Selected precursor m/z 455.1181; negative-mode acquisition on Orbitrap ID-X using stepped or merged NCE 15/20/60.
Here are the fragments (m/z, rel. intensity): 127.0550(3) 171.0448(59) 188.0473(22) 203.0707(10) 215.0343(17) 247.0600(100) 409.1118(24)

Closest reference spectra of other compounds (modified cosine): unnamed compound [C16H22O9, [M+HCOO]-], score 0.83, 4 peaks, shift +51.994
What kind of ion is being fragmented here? [M+HCOO]-
Give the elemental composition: C19H22O10
Chemical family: Organic oxygen compounds > Organooxygen compounds > Carbohydrates and carbohydrate conjugates
Which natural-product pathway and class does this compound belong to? Polyketides > Cyclic polyketides > 2-pyrone derivatives
Functional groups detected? phenol, alcohol, methoxy, glycoside, benzene ring
2D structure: COc1cc(-c2c(C)cc(O)cc2OC2OC(CO)C(O)C(O)C2O)oc(=O)c1
Name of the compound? Aloenin
Producer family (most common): Asphodelaceae
